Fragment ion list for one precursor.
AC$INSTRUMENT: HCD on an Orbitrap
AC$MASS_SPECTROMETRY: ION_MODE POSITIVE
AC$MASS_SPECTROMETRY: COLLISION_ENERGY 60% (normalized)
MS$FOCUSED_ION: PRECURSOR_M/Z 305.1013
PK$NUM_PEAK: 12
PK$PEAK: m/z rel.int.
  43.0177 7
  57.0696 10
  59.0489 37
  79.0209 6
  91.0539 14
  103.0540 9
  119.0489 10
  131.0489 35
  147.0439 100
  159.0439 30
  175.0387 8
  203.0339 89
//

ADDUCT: [M+H]+
FORMULA: C16H16O6
GROUPS: alcohol, benzene ring, furan
NAME: Oxypeucedanin
SMILES: c1c2occc2c(OCC(O)C(C)(C)O)c2ccc(=O)oc12
